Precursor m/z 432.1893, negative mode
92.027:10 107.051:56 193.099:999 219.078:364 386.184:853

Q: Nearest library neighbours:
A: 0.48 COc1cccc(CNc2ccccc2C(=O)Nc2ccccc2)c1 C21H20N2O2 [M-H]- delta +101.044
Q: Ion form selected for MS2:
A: [M+HCOO]-
Q: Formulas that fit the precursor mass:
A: C19H25N5O4 (+1.1 ppm), C16H29ClF3N3O2 (+2.7 ppm), C11H29N7O6S (+2.8 ppm), C14H26ClN9O2 (+3.4 ppm), C16H35Cl2N3OS (+8.5 ppm); 70 CHNOPSFCl formulas within 10 ppm
Q: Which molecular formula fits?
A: C19H25N5O4
Q: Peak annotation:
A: 386.184 C19H24N5O4-, 219.078 C11H11N2O3-, 193.099 C10H13N2O2-, 107.051 C7H7O-
Q: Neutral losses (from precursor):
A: CH2O2 (formic acid from the adduct) to 386.184
Q: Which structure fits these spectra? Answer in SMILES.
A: COc1cccc(C(=O)NCCNC(=O)Nc2cnn(CC3CCCO3)c2)c1
Q: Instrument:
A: Bruker timsTOF Pro 2
Q: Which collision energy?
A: 20/40/60 eV combined
Q: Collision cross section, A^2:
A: 210.8
